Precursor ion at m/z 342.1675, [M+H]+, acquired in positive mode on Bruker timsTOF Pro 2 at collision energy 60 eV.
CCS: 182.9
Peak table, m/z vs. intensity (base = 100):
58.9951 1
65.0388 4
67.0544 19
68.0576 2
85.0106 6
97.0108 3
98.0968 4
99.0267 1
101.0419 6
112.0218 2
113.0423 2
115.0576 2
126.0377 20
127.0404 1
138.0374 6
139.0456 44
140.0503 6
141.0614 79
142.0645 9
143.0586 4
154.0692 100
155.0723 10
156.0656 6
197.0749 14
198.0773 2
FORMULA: C16H27N3OS2
SMILES: CCc1nc(CCNC(=O)N(C)C2CCC(SC)C2)sc1C
NAME: 3-[2-(4-ethyl-5-methyl-1,3-thiazol-2-yl)ethyl]-1-methyl-1-[3-(methylsulfanyl)cyclopentyl]urea
